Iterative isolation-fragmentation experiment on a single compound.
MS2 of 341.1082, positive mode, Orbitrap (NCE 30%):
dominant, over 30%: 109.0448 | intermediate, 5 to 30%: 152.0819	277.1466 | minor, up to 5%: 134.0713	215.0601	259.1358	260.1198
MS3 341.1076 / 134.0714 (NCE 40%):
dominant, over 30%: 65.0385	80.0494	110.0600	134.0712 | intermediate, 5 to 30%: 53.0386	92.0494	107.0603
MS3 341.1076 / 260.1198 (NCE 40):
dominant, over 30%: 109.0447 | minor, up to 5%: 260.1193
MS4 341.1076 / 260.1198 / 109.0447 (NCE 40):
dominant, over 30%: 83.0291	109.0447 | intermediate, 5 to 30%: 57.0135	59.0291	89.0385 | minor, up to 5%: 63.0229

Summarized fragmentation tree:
C14H18FN4O3S+, minus C7H10FNO3S gives C7H8N3+
ADDUCT: [M+H]+
FORMULA: C14H17FN4O3S
SMILES: O=S(=O)(Cc1ccccc1F)NCC1CCC(c2ncn[nH]2)O1
